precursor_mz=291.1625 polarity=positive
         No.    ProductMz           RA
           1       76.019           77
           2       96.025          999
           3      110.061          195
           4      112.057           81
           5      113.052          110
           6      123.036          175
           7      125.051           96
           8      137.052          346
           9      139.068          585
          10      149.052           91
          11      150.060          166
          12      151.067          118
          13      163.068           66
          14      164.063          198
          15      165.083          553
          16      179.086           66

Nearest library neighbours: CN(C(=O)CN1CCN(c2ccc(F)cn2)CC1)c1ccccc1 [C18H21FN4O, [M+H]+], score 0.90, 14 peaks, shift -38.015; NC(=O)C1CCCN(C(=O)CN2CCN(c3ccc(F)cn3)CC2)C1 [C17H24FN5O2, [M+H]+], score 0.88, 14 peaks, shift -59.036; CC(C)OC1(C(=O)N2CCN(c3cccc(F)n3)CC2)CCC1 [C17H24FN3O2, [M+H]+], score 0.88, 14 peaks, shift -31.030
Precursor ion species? [M+H]+
Monoisotopic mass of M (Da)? 290.1543
What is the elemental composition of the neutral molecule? C15H19FN4O
Q: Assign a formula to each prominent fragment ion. 165.083 C9H10FN2+; 139.068 C7H8FN2+; 96.025 C5H3FN+
Please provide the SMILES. Cc1nc(CN2CCN(c3ccc(F)cn3)CC2)oc1C
MS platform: Bruker timsTOF Pro 2
CE: 60 eV
Collision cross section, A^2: 168.8
